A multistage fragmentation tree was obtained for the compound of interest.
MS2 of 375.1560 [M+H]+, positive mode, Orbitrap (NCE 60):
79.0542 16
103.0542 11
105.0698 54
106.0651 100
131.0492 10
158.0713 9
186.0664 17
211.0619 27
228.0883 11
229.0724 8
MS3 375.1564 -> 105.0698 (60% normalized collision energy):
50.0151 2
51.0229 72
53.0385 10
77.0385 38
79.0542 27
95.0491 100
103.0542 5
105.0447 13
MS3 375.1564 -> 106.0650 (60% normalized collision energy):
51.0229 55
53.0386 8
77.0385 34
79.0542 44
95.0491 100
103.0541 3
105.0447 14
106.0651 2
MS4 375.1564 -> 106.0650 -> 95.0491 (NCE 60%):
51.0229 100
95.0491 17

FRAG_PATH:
C20H19N6O2+ -(C12H10N6O2)-> C8H9+
C20H19N6O2+ -(C13H11N5O2)-> C7H8N+
{"formula": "C20H18N6O2", "smiles": "c1cccc(-n2ncc3c(=O)[nH]c(NC(CC(N)=O)c4ccccc4)nc32)c1"}
